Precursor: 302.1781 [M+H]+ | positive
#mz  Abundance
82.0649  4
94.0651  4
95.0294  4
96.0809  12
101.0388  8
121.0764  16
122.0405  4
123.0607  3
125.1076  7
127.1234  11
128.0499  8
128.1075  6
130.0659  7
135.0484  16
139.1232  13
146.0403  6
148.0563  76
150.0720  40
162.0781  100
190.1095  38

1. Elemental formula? C16H20FN5
2. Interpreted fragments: 190.1095 C9H12N5+; 139.1232 C8H15N2+; 127.1234 C7H15N2+; 121.0764 C7H9N2+; 96.0809 C6H10N+
3. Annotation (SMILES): CN1CC2CN(Cc3cn(-c4ccc(F)cc4)nn3)CC2C1
4. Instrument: Bruker timsTOF Pro 2
5. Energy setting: 40 eV
6. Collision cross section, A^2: 170.9
